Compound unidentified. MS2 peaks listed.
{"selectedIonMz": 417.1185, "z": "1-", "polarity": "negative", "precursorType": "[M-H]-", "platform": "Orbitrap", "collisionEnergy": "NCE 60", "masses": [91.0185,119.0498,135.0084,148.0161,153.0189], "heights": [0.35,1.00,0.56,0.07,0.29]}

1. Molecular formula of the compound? C21H22O9
2. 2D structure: O=C1CC(c2ccc(OC3OC(CO)C(O)C(O)C3O)cc2)Oc2cc(O)ccc21
3. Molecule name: Liquiritin
